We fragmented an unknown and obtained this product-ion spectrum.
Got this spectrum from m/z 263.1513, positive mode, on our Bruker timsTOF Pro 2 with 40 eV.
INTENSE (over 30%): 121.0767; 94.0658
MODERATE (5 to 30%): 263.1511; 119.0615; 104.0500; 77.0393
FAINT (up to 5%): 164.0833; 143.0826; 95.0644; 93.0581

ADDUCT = [M+H]+
FORMULA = C13H18N4O2
GROUPS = imide; urea; imidazole
SMILES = C(C)CN1CC(=O)N(C2CCc3[nH]cnc3C2)C1=O
